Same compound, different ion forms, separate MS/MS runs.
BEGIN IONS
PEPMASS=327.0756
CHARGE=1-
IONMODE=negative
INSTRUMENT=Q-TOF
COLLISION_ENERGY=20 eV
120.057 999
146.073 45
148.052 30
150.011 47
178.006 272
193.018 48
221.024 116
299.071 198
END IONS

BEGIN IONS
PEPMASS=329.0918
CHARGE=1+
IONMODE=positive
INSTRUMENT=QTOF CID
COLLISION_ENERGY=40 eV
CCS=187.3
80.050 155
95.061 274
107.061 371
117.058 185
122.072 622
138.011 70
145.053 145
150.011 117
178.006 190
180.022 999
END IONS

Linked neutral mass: 328.0829 from 327.0756 as [M-H]-; 328.0845 from 329.0918 as [M+H]+
formula	C15H13ClN6O
fragments	from the [M+H]+ precursor, 122.072 C6H8N3+; 107.061 C6H7N2+; 95.061 C5H7N2+; 80.050 C5H6N+
smiles	O=C(c1cn(-c2ccc(Cl)cc2)nn1)N1CCc2nc[nH]c2C1
